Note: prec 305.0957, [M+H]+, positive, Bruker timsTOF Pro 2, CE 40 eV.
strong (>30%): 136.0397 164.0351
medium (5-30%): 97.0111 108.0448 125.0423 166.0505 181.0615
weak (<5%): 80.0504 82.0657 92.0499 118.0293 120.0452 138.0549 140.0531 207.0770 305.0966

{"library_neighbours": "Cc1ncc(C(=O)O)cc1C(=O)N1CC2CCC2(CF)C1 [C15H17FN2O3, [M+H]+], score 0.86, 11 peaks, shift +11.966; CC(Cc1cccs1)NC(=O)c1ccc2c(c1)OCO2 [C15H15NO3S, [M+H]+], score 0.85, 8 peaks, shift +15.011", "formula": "C15H16N2O3S", "smiles": "Cc1ncc(C(=O)O)cc1C(=O)NC(C)Cc1ccsc1"}
